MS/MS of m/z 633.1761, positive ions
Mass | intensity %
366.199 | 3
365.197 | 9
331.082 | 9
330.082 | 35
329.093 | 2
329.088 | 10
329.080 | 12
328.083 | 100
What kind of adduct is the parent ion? [2M+Na]+. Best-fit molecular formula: C15H16ClN3O2. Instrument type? Bruker timsTOF Pro 2. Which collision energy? 20 eV. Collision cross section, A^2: 244.7.
